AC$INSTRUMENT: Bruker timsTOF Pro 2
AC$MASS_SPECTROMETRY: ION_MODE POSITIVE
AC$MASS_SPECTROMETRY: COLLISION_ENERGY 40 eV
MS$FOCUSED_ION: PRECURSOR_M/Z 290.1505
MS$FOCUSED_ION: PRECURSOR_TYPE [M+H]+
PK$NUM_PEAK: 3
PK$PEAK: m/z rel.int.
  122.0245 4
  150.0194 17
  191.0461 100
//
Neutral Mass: 289.1426
Candidate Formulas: C15H19N3O3 (+2.0 ppm), C12H23ClF3NO (+4.1 ppm), C10H19F4N3O2 (+6.5 ppm), C13H16FN7 (-6.6 ppm), C12H23N3O3S (-9.6 ppm); 19 CHNOPSFCl formulas within 10 ppm
Formula: C15H19N3O3
Smiles: Cc1oc2ncn(C)c(=O)c2c1C(=O)N1CCCCCC1
